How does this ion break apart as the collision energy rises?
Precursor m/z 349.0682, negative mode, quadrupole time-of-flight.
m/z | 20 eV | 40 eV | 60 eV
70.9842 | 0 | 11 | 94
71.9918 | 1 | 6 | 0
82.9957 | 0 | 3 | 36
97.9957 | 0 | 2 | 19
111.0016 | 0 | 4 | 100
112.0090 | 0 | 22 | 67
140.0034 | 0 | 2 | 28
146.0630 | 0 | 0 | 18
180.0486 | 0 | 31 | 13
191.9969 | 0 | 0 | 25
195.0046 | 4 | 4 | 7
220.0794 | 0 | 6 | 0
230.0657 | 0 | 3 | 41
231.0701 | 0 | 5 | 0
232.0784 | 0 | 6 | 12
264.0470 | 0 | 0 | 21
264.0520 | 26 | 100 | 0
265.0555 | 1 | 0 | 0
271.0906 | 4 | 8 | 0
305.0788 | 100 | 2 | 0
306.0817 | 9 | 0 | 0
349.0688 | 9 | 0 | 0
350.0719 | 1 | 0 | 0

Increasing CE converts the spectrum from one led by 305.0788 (C15H17N2OS2-) to one led by 111.0016 (C4H3N2S-).
Adduct	[M-H]-
Formula	C16H18N2O3S2
Smiles	O=C(O)c1csc(CNC(=O)C2(c3cccs3)CCCCC2)n1
